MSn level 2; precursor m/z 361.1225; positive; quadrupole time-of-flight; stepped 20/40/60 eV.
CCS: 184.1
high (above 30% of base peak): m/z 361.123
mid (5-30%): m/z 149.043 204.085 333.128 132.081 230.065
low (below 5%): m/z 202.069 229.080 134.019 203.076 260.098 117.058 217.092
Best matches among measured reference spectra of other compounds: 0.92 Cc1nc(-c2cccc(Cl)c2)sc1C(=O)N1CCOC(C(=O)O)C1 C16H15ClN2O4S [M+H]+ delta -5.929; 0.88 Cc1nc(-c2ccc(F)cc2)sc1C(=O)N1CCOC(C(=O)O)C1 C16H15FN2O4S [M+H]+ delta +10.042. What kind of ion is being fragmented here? [M+H]+. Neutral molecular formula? C18H20N2O4S. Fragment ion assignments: 333.128 C17H21N2O3S+; 230.065 C13H12NOS+; 204.085 C12H14NS+; 202.069 C12H12NS+. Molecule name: 4-[2-(2,4-dimethylphenyl)-4-methyl-1,3-thiazole-5-carbonyl]morpholine-2-carboxylic acid. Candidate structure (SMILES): Cc1ccc(-c2nc(C)c(C(=O)N3CCOC(C(=O)O)C3)s2)c(C)c1.
